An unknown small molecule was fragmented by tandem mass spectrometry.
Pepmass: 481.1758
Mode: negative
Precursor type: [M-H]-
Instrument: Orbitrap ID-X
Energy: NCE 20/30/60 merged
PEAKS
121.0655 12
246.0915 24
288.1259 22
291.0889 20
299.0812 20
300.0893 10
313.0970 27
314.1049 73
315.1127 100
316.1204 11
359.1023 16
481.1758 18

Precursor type [M-H]-; M(neutral) = 481.1758 + 1.0073 = 482.1831 Da.
Entry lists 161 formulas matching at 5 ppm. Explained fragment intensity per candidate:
C23H27N6O4P -0.1 ppm, 100%
C24H27ClN6O3 -0.5 ppm, 100%
C29H26N2O5 -2.3 ppm, 100%
Candidate C29H26N2O5 preferred (-2.3 ppm, RDBE 18); candidates such as C23H27N6O4P achieve the same coverage only with more heteroatom kinds.
Product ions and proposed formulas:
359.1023 C21H15N2O4-, loss of C8H10O
315.1127 C20H15N2O2-, loss of C9H10O3
313.0970 C20H13N2O2-, loss of C9H12O3
299.0812 C19H11N2O2-, loss of C10H14O3
291.0889 C18H13NO3-, loss of C11H12NO2
246.0915 C17H12NO-, loss of C12H13NO4
121.0655 C8H9O-, loss of C21H16N2O4
Fragment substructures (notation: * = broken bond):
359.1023 *C(=O)Nc1c(C)noc1-c1ccc(-c2ccc(C3(C(=O)O)CC3)cc2)cc1
121.0655 *OC(C)c1ccccc1
Our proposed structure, Cc1noc(-c2ccc(-c3ccc(C4(C(=O)O)CC4)cc3)cc2)c1NC(=O)OC(C)c1ccccc1, matches the formula C29H26N2O5.
